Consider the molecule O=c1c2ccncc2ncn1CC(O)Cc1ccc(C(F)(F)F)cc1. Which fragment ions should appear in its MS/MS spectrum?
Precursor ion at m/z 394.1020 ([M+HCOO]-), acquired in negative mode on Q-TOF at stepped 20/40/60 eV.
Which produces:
188.0471 100 C9H6N3O2-
146.0358 33 C7H4N3O-
144.0569 20 C8H6N3-
160.0518 11 C8H6N3O-
159.0419 9 C8H6F3-
394.1014 4
189.0451 3
348.0936 2 C17H13F3N3O2-
Ion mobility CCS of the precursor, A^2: 188.7
